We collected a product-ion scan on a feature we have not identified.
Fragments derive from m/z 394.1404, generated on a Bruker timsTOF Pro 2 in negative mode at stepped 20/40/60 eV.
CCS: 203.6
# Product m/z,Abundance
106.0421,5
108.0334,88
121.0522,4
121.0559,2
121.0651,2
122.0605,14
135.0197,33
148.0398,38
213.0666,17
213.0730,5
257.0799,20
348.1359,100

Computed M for [M+HCOO]-: 394.1404 - 44.9982 = 349.1422
Elemental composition C20H19N3O3 (-1.3 ppm, RDBE 13), picked from 63 formulas within 10 ppm.
Assign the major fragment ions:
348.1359 C20H18N3O3-, loss of formic acid from the adduct (CH2O2)
148.0398 C8H6NO2-, loss of C13H14N2O3
135.0197 C6H3N2O2-, loss of C15H17NO3
122.0605 C7H8NO-, loss of C14H12N2O4
108.0334 C5H4N2O-, loss of C16H16NO4
Structural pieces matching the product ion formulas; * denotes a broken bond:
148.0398 *C(=O)NCc1cccc(O)c1
135.0197 *Oc1ccc(NC(*)=O)cn1
122.0605 *NCc1cccc(O)c1
108.0334 *Nc1ccc(O*)nc1
This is 1-[6-(benzyloxy)pyridin-3-yl]-3-[(3-hydroxyphenyl)methyl]urea (C20H19N3O3): O=C(NCc1cccc(O)c1)Nc1ccc(OCc2ccccc2)nc1
